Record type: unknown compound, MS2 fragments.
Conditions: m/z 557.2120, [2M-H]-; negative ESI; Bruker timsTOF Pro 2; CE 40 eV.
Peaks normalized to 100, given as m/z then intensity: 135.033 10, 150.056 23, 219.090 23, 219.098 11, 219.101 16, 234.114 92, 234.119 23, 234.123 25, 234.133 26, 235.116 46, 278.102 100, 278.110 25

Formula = C14H17NO5
Groups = carboxylic acid; amide; methoxy; benzene ring
Name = 1-{[(3,4-dimethoxyphenyl)methyl]carbamoyl}cyclopropane-1-carboxylic acid
Smiles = COc1ccc(CNC(=O)C2(C(=O)O)CC2)cc1OC
